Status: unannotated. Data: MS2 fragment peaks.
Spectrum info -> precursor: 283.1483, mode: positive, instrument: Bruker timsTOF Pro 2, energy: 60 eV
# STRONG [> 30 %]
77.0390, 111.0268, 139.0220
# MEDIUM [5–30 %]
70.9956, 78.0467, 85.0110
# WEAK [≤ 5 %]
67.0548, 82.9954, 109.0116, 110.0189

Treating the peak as [M+H]+ leaves a neutral of 283.1483 - 1.0073 = 282.1410 Da.
22 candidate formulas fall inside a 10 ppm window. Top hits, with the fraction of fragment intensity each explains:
C14H22N2O2S +2.9 ppm, 100%
C11H20F2N2O4 +6.8 ppm, 80%
C16H20F2O2 -7.5 ppm, 61%
C9H20F2N6S -9.9 ppm, 87%
Of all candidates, C14H22N2O2S explains the product ions best (+2.9 ppm, RDBE 5).
Peak-by-peak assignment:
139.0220 C7H7OS+, loss of C7H16N2O
111.0268 C6H7S+, loss of C8H16N2O2
78.0467 C6H6+, loss of C8H17N2O2S
67.0548 C5H7+, loss of C9H16N2O2S
Substructures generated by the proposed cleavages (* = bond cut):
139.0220 *C(=O)c1cc(C)sc1C
111.0268 *c1cc(C)sc1C
These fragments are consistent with 1-[4-(2,5-dimethylthiophene-3-carbonyl)piperazin-1-yl]propan-2-ol, C14H22N2O2S (Cc1cc(C(=O)N2CCN(CC(C)O)CC2)c(C)s1).
